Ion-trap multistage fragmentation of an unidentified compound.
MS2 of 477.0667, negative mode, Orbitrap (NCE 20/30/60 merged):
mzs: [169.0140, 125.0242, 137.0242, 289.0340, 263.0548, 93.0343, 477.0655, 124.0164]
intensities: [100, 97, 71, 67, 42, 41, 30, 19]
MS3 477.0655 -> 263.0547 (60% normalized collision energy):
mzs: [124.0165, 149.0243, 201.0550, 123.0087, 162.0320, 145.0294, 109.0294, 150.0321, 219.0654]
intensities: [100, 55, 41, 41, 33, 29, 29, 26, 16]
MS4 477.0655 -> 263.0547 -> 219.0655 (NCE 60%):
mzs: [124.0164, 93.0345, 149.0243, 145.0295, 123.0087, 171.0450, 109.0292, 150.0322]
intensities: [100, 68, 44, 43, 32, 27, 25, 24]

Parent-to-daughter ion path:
C21H17O13- -(C8H6O7)-> C13H11O6- -(CO2)-> C12H11O4-
PRECURSOR_TYPE:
[M-H]-
Neutral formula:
C21H18O13
Pathway/superclass/class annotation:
Shikimates and Phenylpropanoids / Phenolic acids (C6-C1)
What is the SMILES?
O=C(O)C1=CC(OC(=O)c2cc(O)c(O)c(O)c2)C(O)C(OC(=O)c2cc(O)c(O)c(O)c2)C1
What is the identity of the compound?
3,5-Di-O-galloylshikimic acid
